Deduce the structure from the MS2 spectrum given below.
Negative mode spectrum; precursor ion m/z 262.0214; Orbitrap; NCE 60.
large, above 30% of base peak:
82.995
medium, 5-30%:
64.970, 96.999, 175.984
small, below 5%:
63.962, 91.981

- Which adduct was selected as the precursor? [M-H]-
- Exact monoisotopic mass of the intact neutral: 263.0286
- Suggest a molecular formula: C9H13NO4S2
- Double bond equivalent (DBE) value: 4
- Tentative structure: CN(C(C)(C)C(=O)O)S(=O)(=O)c1cccs1
